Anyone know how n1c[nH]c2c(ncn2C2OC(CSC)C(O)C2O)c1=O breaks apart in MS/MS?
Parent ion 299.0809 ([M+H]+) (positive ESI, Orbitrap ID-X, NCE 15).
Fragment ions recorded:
61.0105  8 = C2H5S+; 75.0261  3 = C3H7S+; 97.0283  8 = C5H5O2+; 103.0211  2 = C4H7OS+; 137.0459  5 = C5H5N4O+; 145.0319  34 = C6H9O2S+; 163.0425  100 = C6H11O3S+
